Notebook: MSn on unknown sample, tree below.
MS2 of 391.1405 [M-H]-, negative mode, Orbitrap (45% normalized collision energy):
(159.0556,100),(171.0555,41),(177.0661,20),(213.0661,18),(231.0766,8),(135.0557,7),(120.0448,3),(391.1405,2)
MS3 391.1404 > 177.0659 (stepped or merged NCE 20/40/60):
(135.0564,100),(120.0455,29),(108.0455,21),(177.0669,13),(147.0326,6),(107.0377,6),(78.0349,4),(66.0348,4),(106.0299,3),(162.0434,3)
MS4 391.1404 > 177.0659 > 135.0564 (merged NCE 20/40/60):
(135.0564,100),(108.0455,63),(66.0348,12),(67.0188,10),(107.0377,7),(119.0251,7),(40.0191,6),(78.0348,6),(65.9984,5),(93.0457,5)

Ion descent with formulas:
C21H19N4O4- -(C12H10N2O2)-> C9H9N2O2- -(C2H2O)-> C7H7N2O-
Q: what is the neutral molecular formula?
C21H20N4O4
Enter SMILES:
CN1C(=O)COc2cc(NC(=O)CCCc3nc(=O)c4ccccc4[nH]3)ccc21
